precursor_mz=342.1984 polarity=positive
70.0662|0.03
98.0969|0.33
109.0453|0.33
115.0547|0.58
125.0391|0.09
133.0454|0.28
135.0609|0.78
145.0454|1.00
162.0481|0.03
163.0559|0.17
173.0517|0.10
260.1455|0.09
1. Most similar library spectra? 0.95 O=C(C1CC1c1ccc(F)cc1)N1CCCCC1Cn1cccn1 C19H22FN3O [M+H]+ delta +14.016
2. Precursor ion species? [M+H]+
3. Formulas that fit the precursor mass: C20H24FN3O (+2.3 ppm), C10H25F2N9S (-3.1 ppm), C12H23N9O3 (-3.7 ppm), C15H33ClNO3P (+7.2 ppm); 30 CHNOPSFCl formulas within 10 ppm
4. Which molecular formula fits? C20H24FN3O
5. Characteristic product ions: 109.0453 = fluorobenzyl
6. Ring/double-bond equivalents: 10
7. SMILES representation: N1(C(=O)C2CC2c2ccccc2F)CCCCC1Cn1cc(C)cn1
8. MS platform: Bruker timsTOF Pro 2
9. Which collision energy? 60 eV
10. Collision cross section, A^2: 184.1
